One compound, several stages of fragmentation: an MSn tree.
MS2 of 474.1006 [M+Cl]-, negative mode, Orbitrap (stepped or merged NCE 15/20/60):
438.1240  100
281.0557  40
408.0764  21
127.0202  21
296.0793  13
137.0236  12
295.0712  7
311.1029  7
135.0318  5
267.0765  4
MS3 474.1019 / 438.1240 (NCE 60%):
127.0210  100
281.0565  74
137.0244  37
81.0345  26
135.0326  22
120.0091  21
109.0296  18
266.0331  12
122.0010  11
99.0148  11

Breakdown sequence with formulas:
C21H21ClN5O4S-, minus ClH gives C21H20N5O4S-
formula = C21H21N5O4S
smiles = c1(-c2ccc(NC(=O)c3cc(OC)c(OC)c(OC)c3)cc2)nn2c(CC)nnc2s1
name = N-[4-(3-ethyl[1,2,4]triazolo[3,4-b][1,3,4]thiadiazol-6-yl)phenyl]-3,4,5-trimethoxybenzamide
